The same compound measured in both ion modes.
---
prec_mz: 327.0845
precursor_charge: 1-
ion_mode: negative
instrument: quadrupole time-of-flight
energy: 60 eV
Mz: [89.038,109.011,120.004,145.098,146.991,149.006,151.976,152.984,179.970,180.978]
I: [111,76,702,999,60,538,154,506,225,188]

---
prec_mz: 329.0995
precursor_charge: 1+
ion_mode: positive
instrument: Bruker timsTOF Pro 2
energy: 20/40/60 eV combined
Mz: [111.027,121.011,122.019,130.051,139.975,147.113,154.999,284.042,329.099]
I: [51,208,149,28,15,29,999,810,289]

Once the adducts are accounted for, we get 328.0918 from 327.0845 as [M-H]-; 328.0922 from 329.0995 as [M+H]+.
Formula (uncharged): C14H20N2O3S2. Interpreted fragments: from the [M-H]- precursor, 179.970 C8H4OS2-, 152.984 C7H5S2-, 149.006 C8H5OS-, 145.098 C6H13N2O2-, 120.004 C7H4S-. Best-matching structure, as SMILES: c12sccc1C(C(=O)N(CCN(C)C)CC(=O)O)SCC2.
